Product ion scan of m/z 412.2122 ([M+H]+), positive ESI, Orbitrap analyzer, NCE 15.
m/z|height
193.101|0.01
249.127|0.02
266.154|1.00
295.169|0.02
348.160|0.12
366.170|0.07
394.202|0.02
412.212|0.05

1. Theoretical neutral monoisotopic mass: 411.2046
2. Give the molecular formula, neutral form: C24H29NO5
3. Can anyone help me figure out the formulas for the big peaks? 366.170 C22H24NO4+; 348.160 C22H22NO3+; 266.154 C18H20NO+
4. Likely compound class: Benzene and substituted derivatives / Biphenyls and derivatives
5. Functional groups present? carboxylic acid; ester; amide; benzene ring
6. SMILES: c1cc(-c2ccccc2)ccc1CC(CC(C)C(=O)OCC)NC(=O)CCC(=O)O
7. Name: Sacubitril
